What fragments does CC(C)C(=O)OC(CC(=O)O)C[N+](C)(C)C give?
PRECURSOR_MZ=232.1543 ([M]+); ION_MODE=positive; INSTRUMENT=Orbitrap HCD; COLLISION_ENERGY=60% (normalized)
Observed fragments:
85.028  100%; 57.033  8%; 60.081  6%; 43.054  3%; 41.039  2%
